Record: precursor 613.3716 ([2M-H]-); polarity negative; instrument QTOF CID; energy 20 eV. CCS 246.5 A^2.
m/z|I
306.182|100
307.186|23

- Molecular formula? C16H25N3O3
- Fragmentation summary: 306.182 C16H24N3O3-
